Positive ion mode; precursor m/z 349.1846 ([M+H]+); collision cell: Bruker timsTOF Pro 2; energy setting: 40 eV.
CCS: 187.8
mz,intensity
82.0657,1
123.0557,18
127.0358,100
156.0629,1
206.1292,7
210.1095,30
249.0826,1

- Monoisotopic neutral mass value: 348.1762
- The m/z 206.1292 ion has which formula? C11H16N3O+
- Formula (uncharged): C18H22F2N4O
- Sum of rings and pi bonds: 9
- Inferred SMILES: Cc1cc(C(=O)NC2CCCN(Cc3c(F)cccc3F)C2)n(C)n1
